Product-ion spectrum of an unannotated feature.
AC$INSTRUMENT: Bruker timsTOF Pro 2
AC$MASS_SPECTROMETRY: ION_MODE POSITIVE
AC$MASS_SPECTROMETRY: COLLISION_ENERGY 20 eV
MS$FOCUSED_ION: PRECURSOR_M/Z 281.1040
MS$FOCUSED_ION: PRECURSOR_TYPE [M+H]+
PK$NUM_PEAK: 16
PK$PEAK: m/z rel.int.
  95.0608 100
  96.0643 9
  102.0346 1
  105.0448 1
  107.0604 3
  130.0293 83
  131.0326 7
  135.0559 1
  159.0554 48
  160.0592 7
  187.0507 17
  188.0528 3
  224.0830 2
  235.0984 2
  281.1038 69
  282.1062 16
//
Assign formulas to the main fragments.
187.0507 C10H7N2O2+, 159.0554 C9H7N2O+, 130.0293 C8H4NO+, 95.0608 C5H7N2+
What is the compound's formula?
C15H12N4O2
Suggested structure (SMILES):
N#Cc1ccc(C(=O)NCC(=O)Nc2cccnc2)cc1
Common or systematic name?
2-[(4-cyanophenyl)formamido]-N-(pyridin-3-yl)acetamide
